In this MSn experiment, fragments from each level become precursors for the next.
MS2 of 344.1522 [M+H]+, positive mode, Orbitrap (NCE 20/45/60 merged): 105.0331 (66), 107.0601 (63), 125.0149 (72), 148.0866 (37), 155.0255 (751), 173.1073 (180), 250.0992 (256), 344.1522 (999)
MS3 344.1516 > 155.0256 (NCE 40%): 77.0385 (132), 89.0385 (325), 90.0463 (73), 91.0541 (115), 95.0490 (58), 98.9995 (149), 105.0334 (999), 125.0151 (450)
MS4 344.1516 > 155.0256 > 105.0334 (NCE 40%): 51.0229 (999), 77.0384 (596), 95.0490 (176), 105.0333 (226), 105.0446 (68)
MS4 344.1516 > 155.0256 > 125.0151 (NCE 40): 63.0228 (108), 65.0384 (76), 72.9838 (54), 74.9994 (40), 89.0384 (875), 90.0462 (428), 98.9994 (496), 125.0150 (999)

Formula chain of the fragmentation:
C19H23ClN3O+ -(C11H15N3)-> C8H8ClO+ -(CH3Cl)-> C7H5O+
C19H23ClN3O+ -(C11H15N3)-> C8H8ClO+ -(CH2O)-> C7H6Cl+
formula	C19H22ClN3O
smiles	C1CC2CN(c3ccccn3)CC2N1Cc1cccc(OC)c1Cl
name	2-{1-[(2-chloro-3-methoxyphenyl)methyl]-octahydropyrrolo[2,3-c]pyrrol-5-yl}pyridine
